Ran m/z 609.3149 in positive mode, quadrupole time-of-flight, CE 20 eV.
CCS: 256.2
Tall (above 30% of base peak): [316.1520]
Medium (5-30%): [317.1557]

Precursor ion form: [2M+Na]+
Provide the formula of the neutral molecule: C16H23NO4
Calculated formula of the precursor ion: C32H46N2NaO8+
